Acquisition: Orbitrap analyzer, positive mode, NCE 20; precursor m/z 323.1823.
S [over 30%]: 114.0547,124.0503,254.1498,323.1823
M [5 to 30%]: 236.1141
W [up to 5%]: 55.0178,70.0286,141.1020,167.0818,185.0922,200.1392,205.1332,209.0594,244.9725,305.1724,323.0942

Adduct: [M+H]+
Formula: C14H22N6O3
Smiles: O=C(CCn1cncn1)N1CCN(C(=O)N2CCOCC2)CC1
Name: 4-({4-[3-(1H-1,2,4-triazol-1-yl)propanoyl]-1-piperazinyl}carbonyl)morpholine
